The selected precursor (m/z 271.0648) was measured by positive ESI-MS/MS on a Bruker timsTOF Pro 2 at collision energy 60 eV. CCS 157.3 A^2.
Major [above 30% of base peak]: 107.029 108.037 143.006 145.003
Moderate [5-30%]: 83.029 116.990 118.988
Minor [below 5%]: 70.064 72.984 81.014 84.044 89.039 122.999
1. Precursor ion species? [M+H]+
2. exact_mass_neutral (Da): 270.0571
3. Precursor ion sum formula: C12H13ClFN2O2+
4. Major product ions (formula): 143.006 C7H5ClF+, 108.037 C7H5F+, 107.029 C7H4F+
5. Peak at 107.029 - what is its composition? C7H4F+
6. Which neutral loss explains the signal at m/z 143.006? C5H8N2O2
7. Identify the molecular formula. C12H12ClFN2O2
8. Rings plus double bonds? 7
9. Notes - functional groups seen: imide, urea, benzene ring, aryl fluoride, aryl chloride
10. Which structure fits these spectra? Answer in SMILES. c1(Cl)ccc(CN2C(=O)NC(C)(C)C2=O)cc1F
11. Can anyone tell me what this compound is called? 3-[(4-chloro-3-fluorophenyl)methyl]-5,5-dimethylimidazolidine-2,4-dione
